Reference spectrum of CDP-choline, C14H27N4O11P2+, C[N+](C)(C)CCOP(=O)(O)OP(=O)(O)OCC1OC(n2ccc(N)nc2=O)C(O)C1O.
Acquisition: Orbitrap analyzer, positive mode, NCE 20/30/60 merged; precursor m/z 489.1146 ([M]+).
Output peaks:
{60.0804, 33} = C3H10N+, {86.0960, 172} = C5H12N+, {104.1067, 25} = C5H14NO+, {112.0503, 32} = C4H6N3O+, {124.9994, 79} = C2H6O4P+, {184.0731, 999} = C5H15NO4P+, {226.0820, 38} = C9H12N3O4+, {264.0389, 635} = C5H16NO7P2+, {280.0941, 24}, {360.0599, 99}, {378.0705, 58}
